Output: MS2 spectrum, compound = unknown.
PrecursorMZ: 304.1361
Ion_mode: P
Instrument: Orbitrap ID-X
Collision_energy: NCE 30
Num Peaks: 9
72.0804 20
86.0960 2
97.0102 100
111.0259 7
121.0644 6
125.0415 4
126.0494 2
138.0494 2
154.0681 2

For [M+H]+ the neutral molecule weighs 304.1361 - 1.0073 = 303.1288.
A 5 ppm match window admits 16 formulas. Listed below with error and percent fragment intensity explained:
C7H19F2N7O2S -0.3 ppm, 24%
C12H22ClN5S +1.3 ppm, 96%
C17H21NO2S -1.6 ppm, 100%
C10H18FN7OS +3.5 ppm, 100%
C10H21N7S2 -3.8 ppm, 96%
Rather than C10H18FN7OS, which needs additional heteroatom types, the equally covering C17H21NO2S is selected (-1.6 ppm, RDBE 8).
Reading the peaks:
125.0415 C7H9S+, loss of C10H13NO2
121.0644 C8H9O+, loss of C9H13NOS
111.0259 C6H7S+, loss of C11H15NO2
97.0102 C5H5S+, loss of C12H17NO2
72.0804 C4H10N+, loss of C13H12O2S
Record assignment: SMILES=CCCN(Cc1ccsc1)C(=O)C(C)Oc1ccccc1; formula=C17H21NO2S
